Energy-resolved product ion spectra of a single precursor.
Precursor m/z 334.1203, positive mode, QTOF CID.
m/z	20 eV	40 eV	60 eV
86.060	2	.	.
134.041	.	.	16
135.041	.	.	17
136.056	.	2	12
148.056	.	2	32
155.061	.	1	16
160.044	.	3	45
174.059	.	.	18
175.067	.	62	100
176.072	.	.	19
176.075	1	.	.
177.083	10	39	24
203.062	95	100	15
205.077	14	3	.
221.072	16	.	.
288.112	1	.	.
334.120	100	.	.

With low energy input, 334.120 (C16H17FN3O4+) is the prominent product ion; with high energy input, 175.067 (C10H8FN2+) is.
Q: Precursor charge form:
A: [M+H]+
Q: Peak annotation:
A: 205.077 C11H10FN2O+, 203.062 C11H8FN2O+, 177.083 C10H10FN2+, 175.067 C10H8FN2+, 174.059 C10H7FN2+, 160.044 C9H5FN2+
Q: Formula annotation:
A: C16H16FN3O4
Q: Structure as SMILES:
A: Cc1nc2cc(F)cc(C(=O)N3CCOC(C(=O)O)C3)c2nc1C
